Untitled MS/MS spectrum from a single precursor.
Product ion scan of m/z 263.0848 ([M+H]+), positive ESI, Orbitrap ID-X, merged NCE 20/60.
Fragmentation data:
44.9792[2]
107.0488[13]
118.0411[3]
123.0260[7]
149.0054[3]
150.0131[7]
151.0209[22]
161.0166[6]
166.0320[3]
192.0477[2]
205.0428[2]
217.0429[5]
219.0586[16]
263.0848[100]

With [M+H]+ as the ion type, we get M = 263.0848 - 1.0073 = 262.0775.
Within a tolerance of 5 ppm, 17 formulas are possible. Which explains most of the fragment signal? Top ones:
C13H14N2O2S -0.3 ppm, 100%
C7H13F3N2O5 -0.5 ppm, 37%
C5H16ClFN6OS -1.4 ppm, 83%
C8H15ClN6S +3.0 ppm, 41%
C10H15FN2O3S -4.6 ppm, 63%
Consensus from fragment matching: C13H14N2O2S (-0.3 ppm error, RDBE 8).
My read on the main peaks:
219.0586 C11H11N2OS+, loss of C2H4O
217.0429 C11H9N2OS+, loss of C2H6O
161.0166 C8H5N2S+, loss of C5H10O2
Annotation: Oc1ccc(-c2csc(N3CCOCC3)n2)cc1, C13H14N2O2S
